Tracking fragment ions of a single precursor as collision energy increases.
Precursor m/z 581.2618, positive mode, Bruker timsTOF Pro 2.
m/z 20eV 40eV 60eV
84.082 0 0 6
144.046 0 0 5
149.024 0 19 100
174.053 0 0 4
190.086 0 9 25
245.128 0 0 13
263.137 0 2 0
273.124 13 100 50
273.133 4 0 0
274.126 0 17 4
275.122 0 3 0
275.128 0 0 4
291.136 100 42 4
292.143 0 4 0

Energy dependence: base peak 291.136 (C15H19N2O4+) at low CE -> 149.024 (C8H5O3+) at high CE.
Question: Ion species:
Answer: [2M+H]+
Question: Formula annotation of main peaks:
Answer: 291.136 C15H19N2O4+; 273.124 C15H17N2O3+; 245.128 C14H17N2O2+; 190.086 C11H12NO2+; 149.024 C8H5O3+
Question: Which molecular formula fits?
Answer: C15H18N2O4
Question: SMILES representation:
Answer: CCN1CCCN(C(=O)c2cccc(C(=O)O)c2)CC1=O
